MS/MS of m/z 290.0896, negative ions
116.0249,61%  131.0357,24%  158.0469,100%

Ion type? [M-H]-
Mass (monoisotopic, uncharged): 291.0968
MolecularFormula: C12H13N5O4
Assign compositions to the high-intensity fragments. 158.0469 C7H4N5-, 131.0357 C6H3N4-, 116.0249 C6H2N3-
Identify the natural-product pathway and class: Carbohydrates / Nucleosides / Purine nucleos(t)ides
Annotated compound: Toyocamycin
Assigned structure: C1(O)C(O)C(CO)OC1n1cc(C#N)c2c(N)ncnc21
Dominant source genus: Streptomyces
Instrument: Orbitrap ID-X
Collision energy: NCE 60
